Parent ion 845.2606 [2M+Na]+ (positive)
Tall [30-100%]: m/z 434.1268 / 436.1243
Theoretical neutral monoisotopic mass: 411.1361. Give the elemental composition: C19H23ClFN3O4. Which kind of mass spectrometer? Bruker timsTOF Pro 2. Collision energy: 20 eV. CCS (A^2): 283.9.
